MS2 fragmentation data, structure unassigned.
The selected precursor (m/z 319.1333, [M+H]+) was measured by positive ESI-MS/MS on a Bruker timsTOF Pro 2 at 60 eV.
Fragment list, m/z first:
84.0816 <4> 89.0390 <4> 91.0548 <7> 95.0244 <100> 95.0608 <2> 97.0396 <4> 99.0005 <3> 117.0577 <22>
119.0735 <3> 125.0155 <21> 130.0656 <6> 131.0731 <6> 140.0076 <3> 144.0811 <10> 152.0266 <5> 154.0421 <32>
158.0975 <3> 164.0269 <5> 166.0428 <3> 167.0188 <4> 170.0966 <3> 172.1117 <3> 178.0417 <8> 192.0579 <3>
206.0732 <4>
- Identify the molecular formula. C16H19ClN4O
- Inferred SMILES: Cc1ccc(Cl)cc1N1CCC(CNC(=O)c2cc[nH]n2)C1
